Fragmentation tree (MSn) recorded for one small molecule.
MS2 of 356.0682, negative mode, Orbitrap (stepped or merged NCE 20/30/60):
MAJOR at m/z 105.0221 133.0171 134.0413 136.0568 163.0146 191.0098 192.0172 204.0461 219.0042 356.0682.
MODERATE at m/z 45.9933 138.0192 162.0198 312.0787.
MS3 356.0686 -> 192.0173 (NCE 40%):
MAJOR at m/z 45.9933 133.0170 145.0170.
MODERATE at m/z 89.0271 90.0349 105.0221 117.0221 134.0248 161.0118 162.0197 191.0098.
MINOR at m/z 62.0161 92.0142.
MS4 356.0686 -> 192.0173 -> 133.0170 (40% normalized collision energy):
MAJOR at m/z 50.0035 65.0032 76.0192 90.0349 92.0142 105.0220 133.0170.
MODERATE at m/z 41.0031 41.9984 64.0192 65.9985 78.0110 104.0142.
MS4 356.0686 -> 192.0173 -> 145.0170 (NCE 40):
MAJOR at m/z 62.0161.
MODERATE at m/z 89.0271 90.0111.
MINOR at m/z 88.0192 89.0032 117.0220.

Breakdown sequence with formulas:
C17H11FN3O5- -(C9H7FNO)-> C8H4N2O4- -(CHNO2)-> C7H3NO2-
C17H11FN3O5- -(C9H7FNO)-> C8H4N2O4- -(HNO2)-> C8H3NO2-
Q: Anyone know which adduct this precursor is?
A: [M-H]-
Q: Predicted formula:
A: C17H12FN3O5
Q: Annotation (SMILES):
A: O=C(Cn1c(=O)oc2cc([N+](=O)[O-])ccc21)N1CCc2ccc(F)cc21
